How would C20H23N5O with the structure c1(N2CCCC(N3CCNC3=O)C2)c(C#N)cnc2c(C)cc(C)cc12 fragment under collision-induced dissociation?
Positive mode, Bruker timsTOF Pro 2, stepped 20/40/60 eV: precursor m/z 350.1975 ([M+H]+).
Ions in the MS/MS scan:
- DOMINANT (30-100%): 350.198,264.150
- INTERMEDIATE (5-30%): 210.103,195.079,249.126,99.056 [C4H7N2O+],198.103,153.103 [C8H13N2O+],236.119,248.119,194.071,87.055 [C3H7N2O+],237.128
- MINOR (0-5%): 196.089 [C12H10N3+],222.108,221.099,208.088 [C13H10N3+],247.121
CCS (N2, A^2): 182.4
